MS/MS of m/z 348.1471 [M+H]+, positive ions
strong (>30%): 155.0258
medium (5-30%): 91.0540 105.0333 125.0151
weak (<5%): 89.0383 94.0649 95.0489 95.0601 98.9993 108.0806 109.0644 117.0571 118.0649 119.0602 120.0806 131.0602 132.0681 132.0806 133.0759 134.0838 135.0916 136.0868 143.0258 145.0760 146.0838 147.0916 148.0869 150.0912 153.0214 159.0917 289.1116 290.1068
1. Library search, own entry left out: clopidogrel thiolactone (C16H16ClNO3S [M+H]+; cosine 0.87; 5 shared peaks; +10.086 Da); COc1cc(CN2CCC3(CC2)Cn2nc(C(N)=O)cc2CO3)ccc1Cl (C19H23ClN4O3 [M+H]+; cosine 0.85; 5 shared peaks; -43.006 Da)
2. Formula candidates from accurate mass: C17H22N3O3P (-0.2 ppm), C18H22ClN3O2 (-0.7 ppm), C15H26Cl2F3N (+1.1 ppm), C14H23FN3O4P (-3.4 ppm); 27 CHNOPSFCl formulas within 5 ppm
3. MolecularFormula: C18H22ClN3O2
4. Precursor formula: C18H23ClN3O2+
5. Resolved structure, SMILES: n1cn(Cc2cccc(OC)c2Cl)c2c1C1(CCOCC1)NCC2
6. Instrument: Orbitrap ID-X
7. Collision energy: NCE 60%
